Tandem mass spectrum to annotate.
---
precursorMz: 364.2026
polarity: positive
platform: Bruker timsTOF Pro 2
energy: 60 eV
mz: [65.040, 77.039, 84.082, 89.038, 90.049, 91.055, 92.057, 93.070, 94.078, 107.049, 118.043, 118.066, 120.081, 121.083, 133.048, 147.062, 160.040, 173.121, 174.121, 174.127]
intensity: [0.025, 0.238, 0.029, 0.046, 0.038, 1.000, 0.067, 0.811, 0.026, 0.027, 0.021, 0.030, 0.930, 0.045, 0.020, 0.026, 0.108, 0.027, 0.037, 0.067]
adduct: [M+H-CH3OH]+
neutral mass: 395.2209
precursor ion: C22H26N3O2+
fragments: 174.127 C12H16N+; 160.040 C9H6NO2+; 120.081 C8H10N+; 93.070 C7H9+; 91.055 C7H7+; 90.049 C7H6+; 89.038 C7H5+; 77.039 C6H5+
diagnostic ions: 91.055 = benzyl/tropylium, 84.082 = tetrahydropyridinium (piperidine type), 77.039 = phenyl
formula: C23H29N3O3
rdbe: 11
groups: amide, methoxy, urea, benzene ring, piperidine
smiles: COCc1ccccc1CNC(=O)NCc1ccc(C(=O)N2CCCCC2)cc1
